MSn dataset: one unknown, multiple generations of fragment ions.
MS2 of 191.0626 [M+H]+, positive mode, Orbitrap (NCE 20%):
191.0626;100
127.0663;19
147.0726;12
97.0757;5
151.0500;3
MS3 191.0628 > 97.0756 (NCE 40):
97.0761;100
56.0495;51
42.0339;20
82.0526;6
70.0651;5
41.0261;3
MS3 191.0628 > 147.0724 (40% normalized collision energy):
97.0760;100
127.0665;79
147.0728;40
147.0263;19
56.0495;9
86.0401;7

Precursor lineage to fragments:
C7H9F2N2O2+ -(C2F2O2)-> C5H9N2+
C7H9F2N2O2+ -(CO2)-> C6H9F2N2+
{"formula": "C7H8F2N2O2", "smiles": "Cc1nn(C)c(C(F)F)c1C(=O)O", "name": "5-(difluoromethyl)-1,3-dimethyl-1H-pyrazole-4-carboxylic acid"}
